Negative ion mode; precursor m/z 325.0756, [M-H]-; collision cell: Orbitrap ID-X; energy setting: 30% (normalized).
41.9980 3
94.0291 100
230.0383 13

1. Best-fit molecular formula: C16H14N4O2S
2. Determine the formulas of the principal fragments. 230.0383 C11H8N3OS-, 94.0291 C5H4NO-, 41.9980 CNO-
3. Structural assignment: O=C(c1cc(-c2cccs2)[nH]n1)N1CC(Oc2cccnc2)C1
